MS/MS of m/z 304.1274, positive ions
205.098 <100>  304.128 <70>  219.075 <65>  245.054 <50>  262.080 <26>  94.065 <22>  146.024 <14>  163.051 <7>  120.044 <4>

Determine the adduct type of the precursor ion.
[M+H]+
Monoisotopic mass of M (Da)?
303.1195
What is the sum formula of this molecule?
C13H16F3N3O2
Structure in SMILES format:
CC(C)NC(=O)Nc1cccc(C(=O)NCC(F)(F)F)c1
Instrument:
Bruker timsTOF Pro 2
Collision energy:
20 eV
CCS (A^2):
174.2
